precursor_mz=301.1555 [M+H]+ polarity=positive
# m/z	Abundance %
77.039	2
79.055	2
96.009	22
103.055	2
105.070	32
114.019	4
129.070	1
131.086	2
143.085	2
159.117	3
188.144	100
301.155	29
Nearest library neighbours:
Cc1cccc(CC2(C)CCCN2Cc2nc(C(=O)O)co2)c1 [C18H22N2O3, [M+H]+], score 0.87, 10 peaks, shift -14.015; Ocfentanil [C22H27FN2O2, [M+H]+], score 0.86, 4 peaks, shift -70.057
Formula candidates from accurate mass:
C17H20N2O3 (+2.8 ppm), C15H22F2N2S (+3.5 ppm), C13H24F3O2P (+5.4 ppm); 31 CHNOPSFCl formulas within 10 ppm
Proposed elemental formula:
C17H20N2O3
Sum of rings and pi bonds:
9
Give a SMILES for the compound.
Cc1ccc(C2CCCCN2Cc2nc(C(=O)O)co2)cc1
Which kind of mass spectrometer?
Bruker timsTOF Pro 2
Which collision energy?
stepped 20/40/60 eV
Collision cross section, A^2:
171.5
